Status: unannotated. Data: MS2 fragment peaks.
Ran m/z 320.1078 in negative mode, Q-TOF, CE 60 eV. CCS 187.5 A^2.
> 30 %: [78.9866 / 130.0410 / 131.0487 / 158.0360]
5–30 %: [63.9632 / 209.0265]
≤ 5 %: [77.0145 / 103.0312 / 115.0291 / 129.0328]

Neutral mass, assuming [M-H]-: 320.1078 + 1.0073 = 321.1151 Da.
Of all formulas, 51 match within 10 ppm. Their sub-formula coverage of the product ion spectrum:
C15H19N3O3S +1.1 ppm, 100%
C16H12FN7 +3.9 ppm, 77%
C13H24NO4PS -4.0 ppm, 100%
C9H20N7O2PS +4.3 ppm, 89%
C11H18F2N5O2P -4.8 ppm, 82%
Coverage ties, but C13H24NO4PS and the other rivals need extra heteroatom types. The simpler C15H19N3O3S is right (+1.1 ppm; RDBE 8).
Observed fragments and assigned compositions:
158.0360 C8H4N3O-, loss of C7H14O2S
130.0410 C7H4N3-, loss of C8H14O3S
78.9866 CH3O2S-, loss of C14H15N3O
63.9632 O2S-, loss of C15H18N3O
Which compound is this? N-{4-[5-(cyclopentylmethyl)-1,2,4-oxadiazol-3-yl]phenyl}methanesulfonamide, C15H19N3O3S, SMILES CS(=O)(=O)Nc1ccc(-c2noc(CC3CCCC3)n2)cc1.
